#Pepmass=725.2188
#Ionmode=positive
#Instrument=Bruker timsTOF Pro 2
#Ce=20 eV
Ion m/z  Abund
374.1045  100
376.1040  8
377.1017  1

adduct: [2M+Na]+
formula: C17H21NO5S
